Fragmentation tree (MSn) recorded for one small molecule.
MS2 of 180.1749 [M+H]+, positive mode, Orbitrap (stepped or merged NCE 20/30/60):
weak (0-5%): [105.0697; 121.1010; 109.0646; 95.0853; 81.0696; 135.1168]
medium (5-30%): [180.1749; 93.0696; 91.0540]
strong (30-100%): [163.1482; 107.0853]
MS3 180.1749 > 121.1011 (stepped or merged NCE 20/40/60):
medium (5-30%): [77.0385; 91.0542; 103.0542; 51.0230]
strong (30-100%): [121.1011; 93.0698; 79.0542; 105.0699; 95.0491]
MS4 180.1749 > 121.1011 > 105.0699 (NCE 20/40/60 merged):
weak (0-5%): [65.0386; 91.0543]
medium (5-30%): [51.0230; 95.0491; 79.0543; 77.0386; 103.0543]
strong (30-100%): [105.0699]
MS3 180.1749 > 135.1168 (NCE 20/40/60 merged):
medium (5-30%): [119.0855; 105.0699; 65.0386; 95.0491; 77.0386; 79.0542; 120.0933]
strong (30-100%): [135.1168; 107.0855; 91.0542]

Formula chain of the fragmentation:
C12H22N+ -(C3H9N)-> C9H13+ -(CH4)-> C8H9+
C12H22N+ -(C2H7N)-> C10H15+
FORMULA	C12H21N
SMILES	CC12CC3CC(C)(C1)CC(N)(C3)C2
NAME	Memantine
